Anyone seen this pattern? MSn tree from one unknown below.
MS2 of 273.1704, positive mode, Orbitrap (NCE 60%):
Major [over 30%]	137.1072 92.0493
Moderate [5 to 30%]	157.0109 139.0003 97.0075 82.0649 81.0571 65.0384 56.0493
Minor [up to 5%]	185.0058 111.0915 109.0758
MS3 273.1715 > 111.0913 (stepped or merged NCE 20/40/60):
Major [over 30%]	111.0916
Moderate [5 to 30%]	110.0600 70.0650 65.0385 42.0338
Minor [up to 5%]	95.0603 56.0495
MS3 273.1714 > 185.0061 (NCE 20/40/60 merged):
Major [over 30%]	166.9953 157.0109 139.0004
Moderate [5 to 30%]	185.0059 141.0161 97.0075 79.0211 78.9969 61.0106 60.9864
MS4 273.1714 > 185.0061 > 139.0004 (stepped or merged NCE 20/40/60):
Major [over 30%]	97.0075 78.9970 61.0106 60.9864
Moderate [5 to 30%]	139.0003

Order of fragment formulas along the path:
C15H21N4O+ -(C9H10N2O)-> C6H11N2+
Adduct	[M+H]+
Formula	C15H20N4O
Smiles	Cc1nn(C)c(C)c1C(C)C(=O)NCc1cccnc1
